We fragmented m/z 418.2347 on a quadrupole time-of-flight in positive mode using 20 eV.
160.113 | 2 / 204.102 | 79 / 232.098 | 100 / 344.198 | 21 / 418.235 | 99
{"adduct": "[M+H]+", "formula": "C22H31N3O5", "smiles": "COC(=O)CC(C)N1CCN(C(=O)C(Cc2ccccc2)N2CCCOC2=O)CC1", "name": "methyl 3-{4-[2-(2-oxo-1,3-oxazinan-3-yl)-3-phenylpropanoyl]piperazin-1-yl}butanoate"}
